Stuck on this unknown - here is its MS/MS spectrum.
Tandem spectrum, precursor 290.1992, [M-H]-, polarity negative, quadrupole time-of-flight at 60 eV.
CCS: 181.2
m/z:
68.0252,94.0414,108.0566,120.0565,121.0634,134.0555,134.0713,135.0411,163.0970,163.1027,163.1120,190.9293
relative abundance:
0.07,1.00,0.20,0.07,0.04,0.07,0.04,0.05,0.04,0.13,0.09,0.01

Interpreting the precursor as [M-H]- gives M = 290.1992 + 1.0073, i.e. 291.2065 Da.
Even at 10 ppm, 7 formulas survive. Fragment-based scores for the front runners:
C15H25N5O +1.9 ppm, 86%
C12H26FN5O2 -2.0 ppm, 11%
C12H29N5OS -9.6 ppm, 11%
The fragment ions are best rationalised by C15H25N5O (delta +1.9 ppm, RDBE 6).
With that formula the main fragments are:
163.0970 C8H11N4-, loss of C7H13NO
134.0713 C7H8N3-, loss of C8H16N2O
120.0565 C6H6N3-, loss of C9H18N2O
108.0566 C5H6N3-, loss of C10H18N2O
94.0414 C4H4N3-, loss of C11H20N2O
68.0252 C2H2N3-, loss of C13H22N2O
The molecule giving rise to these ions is CC1CCCCN1C(=O)CN1CCC(c2nnc[nH]2)CC1 (C15H25N5O).
Some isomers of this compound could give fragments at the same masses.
